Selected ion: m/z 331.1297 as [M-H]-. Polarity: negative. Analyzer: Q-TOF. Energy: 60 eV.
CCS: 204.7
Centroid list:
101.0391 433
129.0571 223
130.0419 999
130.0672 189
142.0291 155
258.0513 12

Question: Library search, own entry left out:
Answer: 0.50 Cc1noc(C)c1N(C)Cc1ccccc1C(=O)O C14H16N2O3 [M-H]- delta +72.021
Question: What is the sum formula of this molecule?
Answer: C17H20N2O5
Question: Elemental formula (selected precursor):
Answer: C17H19N2O5-
Question: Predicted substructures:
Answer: carboxylic acid, amide, tertiary amine, benzene ring, morpholine, furan
Question: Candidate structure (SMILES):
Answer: CC(=O)NCC1CN(Cc2ccc3oc(C(=O)O)cc3c2)CCO1
Question: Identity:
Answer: 5-{[2-(acetamidomethyl)morpholin-4-yl]methyl}-1-benzofuran-2-carboxylic acid
